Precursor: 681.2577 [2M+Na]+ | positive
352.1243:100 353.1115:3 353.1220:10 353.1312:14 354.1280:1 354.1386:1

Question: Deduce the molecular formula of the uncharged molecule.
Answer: C15H18F3N3O2
Question: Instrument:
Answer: Bruker timsTOF Pro 2
Question: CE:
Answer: 60 eV
Question: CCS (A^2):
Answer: 236.7
